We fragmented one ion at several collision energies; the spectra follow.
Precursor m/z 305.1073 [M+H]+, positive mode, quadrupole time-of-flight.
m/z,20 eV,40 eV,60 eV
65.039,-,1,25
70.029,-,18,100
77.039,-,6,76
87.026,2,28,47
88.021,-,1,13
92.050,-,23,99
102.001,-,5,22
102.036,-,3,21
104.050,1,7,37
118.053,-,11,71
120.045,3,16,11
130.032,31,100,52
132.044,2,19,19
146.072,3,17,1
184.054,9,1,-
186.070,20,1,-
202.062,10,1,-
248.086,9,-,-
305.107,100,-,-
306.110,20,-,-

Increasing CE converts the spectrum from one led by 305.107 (C14H17N4O2S+) to one led by 70.029 (C3H4NO+).
{"fragments": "202.062 C10H8N3O2+; 186.070 C7H12N3OS+; 146.072 C8H8N3+; 132.044 C8H6NO+; 130.032 C5H8NOS+; 120.045 C7H6NO+; 118.053 C7H6N2+; 104.050 C7H6N+", "formula": "C14H16N4O2S", "smiles": "O=C(C1=NN(c2ccccc2)C(=O)CN1)N1CCSCC1"}
